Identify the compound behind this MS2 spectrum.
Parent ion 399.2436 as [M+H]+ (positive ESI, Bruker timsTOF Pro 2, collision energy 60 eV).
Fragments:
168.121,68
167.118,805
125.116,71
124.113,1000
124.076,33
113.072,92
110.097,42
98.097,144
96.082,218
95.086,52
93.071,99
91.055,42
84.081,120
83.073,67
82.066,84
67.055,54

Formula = C19H34N4O3S
Smiles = CN1C2CCC1CC(NC(=O)N1CCCC(S(=O)(=O)NC3CCCC3)C1)C2
Name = 3-(cyclopentylsulfamoyl)-N-{8-methyl-8-azabicyclo[3.2.1]octan-3-yl}piperidine-1-carboxamide
